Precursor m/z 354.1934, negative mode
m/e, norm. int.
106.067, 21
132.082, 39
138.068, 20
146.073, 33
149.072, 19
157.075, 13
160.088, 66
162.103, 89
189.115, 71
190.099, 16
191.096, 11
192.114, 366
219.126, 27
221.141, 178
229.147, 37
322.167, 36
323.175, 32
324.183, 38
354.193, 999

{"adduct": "[M-H]-", "candidate_formulas": "C19H25N5O2 (-0.4 ppm), C10H27FN9O2P (-0.7 ppm), C11H27ClFN9O (-1.2 ppm), C13H31Cl2N7 (-3.2 ppm), C14H31ClFN5S (+9.6 ppm); 30 CHNOPSFCl formulas within 10 ppm", "formula": "C19H25N5O2", "precursor_ion": "C19H24N5O2-", "fragments": "221.141 C11H17N4O-; 192.114 C10H14N3O-; 189.115 C10H13N4-; 162.103 C9H12N3-; 160.088 C9H10N3-", "smiles": "COCc1n[nH]c(C2CN(C(=O)c3cccn3C3CC3)CC2C2CC2)n1", "instrument": "Bruker timsTOF Pro 2", "collision_energy": "40 eV", "ccs": "198.1"}
